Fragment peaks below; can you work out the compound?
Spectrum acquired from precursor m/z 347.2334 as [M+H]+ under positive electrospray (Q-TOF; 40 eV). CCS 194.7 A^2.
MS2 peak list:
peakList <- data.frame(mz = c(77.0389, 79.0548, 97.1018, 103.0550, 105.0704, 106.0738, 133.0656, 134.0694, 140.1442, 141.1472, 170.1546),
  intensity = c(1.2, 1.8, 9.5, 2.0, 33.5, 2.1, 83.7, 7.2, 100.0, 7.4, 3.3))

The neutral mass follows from [M+H]+ as 347.2334 - 1.0073 = 346.2261 Da.
Accurate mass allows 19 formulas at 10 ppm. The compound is C20H30N2O3 (+1.4 ppm, 7 rings plus double bonds).
Sub-formulas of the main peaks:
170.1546 C10H20NO+, loss of C10H11NO2
140.1442 C9H18N+, loss of C11H13NO3
133.0656 C9H9O+, loss of C11H22N2O2
105.0704 C8H9+, loss of C12H22N2O3
97.1018 C7H13+, loss of C13H18N2O3
Annotation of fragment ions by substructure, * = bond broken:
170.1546 *C(O)C(C)NCC1CCCCC1
140.1442 *C(C)NCC1CCCCC1
133.0656 *C1CCOc2ccccc21
97.1018 *CC1CCCCC1
These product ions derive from C1CCC(CNC(C)C(O)C(=O)NC2CCOc3ccccc32)CC1, molecular formula C20H30N2O3.
